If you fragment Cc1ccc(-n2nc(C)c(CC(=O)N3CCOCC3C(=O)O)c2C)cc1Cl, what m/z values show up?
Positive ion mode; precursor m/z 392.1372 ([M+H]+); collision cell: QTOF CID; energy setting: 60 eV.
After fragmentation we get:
strong (>30%): 157.0889 192.0576 233.0842 [C13H14ClN2+]
medium (5-30%): 156.0815 166.0423 178.0419 183.0920 [C12H11N2+] 197.1076 [C13H13N2+] 198.1143 217.0542 [C12H10ClN2+] 218.0624 219.0639 279.0896
